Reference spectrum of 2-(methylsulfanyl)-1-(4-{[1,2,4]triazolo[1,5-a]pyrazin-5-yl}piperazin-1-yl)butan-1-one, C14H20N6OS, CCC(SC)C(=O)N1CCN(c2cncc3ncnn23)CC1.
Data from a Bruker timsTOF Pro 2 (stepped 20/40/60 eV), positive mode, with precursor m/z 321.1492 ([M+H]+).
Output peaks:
S (above 30% of base peak) at m/z 205.121, 321.150.
M (5-30%) at m/z 89.042, 109.052, 162.078.
W (below 5%) at m/z 109.076, 124.076, 148.062.
Collision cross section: 169.2
